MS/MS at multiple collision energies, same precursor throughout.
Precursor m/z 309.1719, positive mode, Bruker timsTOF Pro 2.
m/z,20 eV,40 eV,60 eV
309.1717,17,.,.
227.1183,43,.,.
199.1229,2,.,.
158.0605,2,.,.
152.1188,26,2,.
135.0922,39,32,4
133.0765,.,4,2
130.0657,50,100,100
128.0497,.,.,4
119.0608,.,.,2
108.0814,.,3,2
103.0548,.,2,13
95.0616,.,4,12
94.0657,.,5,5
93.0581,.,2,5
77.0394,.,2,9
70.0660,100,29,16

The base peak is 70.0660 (C4H8N+) when the collision energy is low and 130.0657 (C9H8N+) when it is high.
Ion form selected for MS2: [M+H]+
Fragmentation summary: 227.1183 C14H15N2O+, 152.1188 C8H14N3+, 135.0922 C8H11N2+, 130.0657 C9H8N+, 95.0616 C5H7N2+, 70.0660 C4H8N+
MolecularFormula: C18H20N4O
Proposed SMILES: Cn1cc(C2CCCN2C(=O)Cc2c[nH]c3ccccc23)cn1
